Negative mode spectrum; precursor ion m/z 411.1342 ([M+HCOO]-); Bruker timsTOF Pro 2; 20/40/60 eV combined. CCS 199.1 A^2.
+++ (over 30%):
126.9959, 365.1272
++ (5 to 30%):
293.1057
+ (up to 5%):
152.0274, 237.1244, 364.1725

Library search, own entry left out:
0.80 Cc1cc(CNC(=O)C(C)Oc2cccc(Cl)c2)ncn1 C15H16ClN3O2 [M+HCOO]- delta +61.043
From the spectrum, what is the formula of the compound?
C18H23ClN2O4
Top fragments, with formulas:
365.1272 C18H22ClN2O4-, 293.1057 C15H18ClN2O2-, 126.9959 C6H4ClO-
Name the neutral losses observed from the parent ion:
CH2O2 (formic acid from the adduct) to 365.1272
Present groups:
amide, lactam, benzene ring, aryl chloride
Compound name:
2-(2-chlorophenoxy)-N-[1-(oxan-4-yl)-2-oxopyrrolidin-3-yl]propanamide
What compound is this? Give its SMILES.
CC(Oc1ccccc1Cl)C(=O)NC1CCN(C2CCOCC2)C1=O
